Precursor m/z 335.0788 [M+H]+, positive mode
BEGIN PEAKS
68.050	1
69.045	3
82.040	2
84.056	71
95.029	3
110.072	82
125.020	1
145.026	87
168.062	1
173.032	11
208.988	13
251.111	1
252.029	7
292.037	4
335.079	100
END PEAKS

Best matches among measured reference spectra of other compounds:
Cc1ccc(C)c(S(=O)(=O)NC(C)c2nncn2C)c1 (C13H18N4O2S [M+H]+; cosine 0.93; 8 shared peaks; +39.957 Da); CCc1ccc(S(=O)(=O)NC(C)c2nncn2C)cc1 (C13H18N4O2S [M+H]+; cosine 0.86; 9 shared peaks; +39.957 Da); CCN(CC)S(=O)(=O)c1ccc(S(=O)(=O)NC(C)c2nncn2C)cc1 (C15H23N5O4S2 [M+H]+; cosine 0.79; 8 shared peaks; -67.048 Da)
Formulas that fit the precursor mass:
C12H13F3N4O2S (+1.2 ppm), C17H16ClFN2S (+2.5 ppm), C10H7FN10O3 (+8.6 ppm); 100 CHNOPSFCl formulas within 10 ppm
Which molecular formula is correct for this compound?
C12H13F3N4O2S
Major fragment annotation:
145.026 C7H4F3+; 110.072 C5H8N3+; 84.056 C3H6N3+
Molecular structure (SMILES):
n1ncn(C)c1C(C)NS(=O)(=O)c1ccc(C(F)(F)F)cc1
What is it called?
N-[1-(4-methyl-4H-1,2,4-triazol-3-yl)ethyl]-4-(trifluoromethyl)benzene-1-sulfonamide
Instrument:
Bruker timsTOF Pro 2
Which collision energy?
stepped 20/40/60 eV
Collision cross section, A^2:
172.6
